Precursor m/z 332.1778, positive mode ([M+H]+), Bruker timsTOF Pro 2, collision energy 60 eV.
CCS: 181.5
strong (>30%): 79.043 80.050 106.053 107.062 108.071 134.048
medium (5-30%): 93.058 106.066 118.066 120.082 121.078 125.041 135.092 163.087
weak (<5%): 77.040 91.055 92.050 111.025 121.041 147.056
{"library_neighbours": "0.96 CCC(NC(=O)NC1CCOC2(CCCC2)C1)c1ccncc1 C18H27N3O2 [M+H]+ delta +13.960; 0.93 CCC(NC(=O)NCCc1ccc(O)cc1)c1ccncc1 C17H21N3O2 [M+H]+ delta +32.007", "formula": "C18H22FN3O2", "groups": "urea; benzene ring; pyridine; aryl fluoride", "smiles": "c1cccc(F)c1OCC(C)NC(=O)NC(CC)c1ccncc1", "name": "3-[1-(2-fluorophenoxy)propan-2-yl]-1-[1-(pyridin-4-yl)propyl]urea"}
